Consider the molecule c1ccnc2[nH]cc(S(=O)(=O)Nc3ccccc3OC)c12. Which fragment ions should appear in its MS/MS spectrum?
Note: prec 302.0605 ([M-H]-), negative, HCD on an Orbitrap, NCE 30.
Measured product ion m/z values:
# mz	intensity [%]	Annotation
79.957	7	O3S-
117.045	100	C7H5N2-
132.032	12
179.999	54	C7H4N2O2S-
302.060	16	C14H12N3O3S-
